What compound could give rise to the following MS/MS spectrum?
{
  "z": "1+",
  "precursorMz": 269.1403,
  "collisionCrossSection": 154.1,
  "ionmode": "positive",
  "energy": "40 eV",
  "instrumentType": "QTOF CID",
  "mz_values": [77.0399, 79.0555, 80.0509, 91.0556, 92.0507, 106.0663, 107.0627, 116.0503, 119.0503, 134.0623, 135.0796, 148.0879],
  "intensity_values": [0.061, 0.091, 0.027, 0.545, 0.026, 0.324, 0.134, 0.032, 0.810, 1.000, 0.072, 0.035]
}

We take [M+H]+, so the intact neutral weighs 269.1403 - 1.0073 = 268.1330 Da.
Of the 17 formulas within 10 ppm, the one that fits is C15H16N4O (+2.3 ppm, RDBE 10).
Main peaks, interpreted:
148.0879 C8H10N3+, loss of C7H7NO
134.0623 C8H8NO+, loss of C7H9N3
119.0503 C8H7O+, loss of C7H10N4
116.0503 C8H6N+, loss of C7H11N3O
107.0627 C6H7N2+, loss of C9H10N2O
106.0663 C7H8N+, loss of C8H9N3O
91.0556 C7H7+, loss of C8H10N4O; benzyl/tropylium
79.0555 C6H7+, loss of C9H10N4O
77.0399 C6H5+, loss of C9H12N4O; phenyl
Bond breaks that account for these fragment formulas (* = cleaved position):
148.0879 *CN1CCc2cncnc2C1
134.0623 *Cc1cccc(C(N)=O)c1
119.0503 *Cc1cccc(C(*)=O)c1
91.0556 *Cc1cccc(*)c1
Structure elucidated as NC(=O)c1cccc(CN2CCc3cncnc3C2)c1; its formula is C15H16N4O.
